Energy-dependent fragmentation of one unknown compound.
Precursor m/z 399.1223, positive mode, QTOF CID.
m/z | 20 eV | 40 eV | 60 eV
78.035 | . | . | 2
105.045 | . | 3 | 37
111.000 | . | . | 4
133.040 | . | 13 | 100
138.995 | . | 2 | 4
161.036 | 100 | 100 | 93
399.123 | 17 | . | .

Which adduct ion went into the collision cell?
[M+H]+
State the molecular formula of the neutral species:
C20H19ClN4O3
Connectivity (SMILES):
O=C(c1ccc(Cl)cc1)N1CCCN(C(=O)c2ccc3[nH]c(=O)[nH]c3c2)CC1
What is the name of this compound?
5-[4-(4-chlorobenzoyl)-1,4-diazepane-1-carbonyl]-2,3-dihydro-1H-1,3-benzodiazol-2-one
